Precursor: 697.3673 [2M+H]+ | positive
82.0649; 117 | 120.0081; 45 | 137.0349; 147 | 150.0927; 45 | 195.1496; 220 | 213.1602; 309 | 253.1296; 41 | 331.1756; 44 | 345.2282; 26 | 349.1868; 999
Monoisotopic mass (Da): 348.1798. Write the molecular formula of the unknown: C17H24N4O4. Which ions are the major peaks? 349.1868 C17H25N4O4+, 213.1602 C11H21N2O2+, 195.1496 C11H19N2O+, 137.0349 C6H5N2O2+, 82.0649 C5H8N+. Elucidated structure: NC(=O)c1cc(C(=O)N2CCC(NC(=O)C3CCCC3)C(O)C2)c[nH]1. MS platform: Bruker timsTOF Pro 2. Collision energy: stepped 20/40/60 eV. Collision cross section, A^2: 258.9.
